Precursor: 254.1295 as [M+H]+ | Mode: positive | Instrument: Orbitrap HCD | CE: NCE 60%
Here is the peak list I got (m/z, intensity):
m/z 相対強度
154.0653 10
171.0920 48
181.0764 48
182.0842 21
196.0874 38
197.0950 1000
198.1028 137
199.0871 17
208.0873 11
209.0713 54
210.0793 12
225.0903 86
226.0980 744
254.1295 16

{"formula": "C15H15N3O", "smiles": "CCOc1ccc2nc3cc(N)ccc3c(N)c2c1", "name": "Ethacridine"}
